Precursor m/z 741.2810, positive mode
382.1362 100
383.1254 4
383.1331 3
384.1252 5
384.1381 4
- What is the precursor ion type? [2M+Na]+
- Neutral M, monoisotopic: 359.1468
- Elemental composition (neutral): C19H22FN3OS
- Instrument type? Bruker timsTOF Pro 2
- CE: 20/40/60 eV combined
- Collision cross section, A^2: 259.5
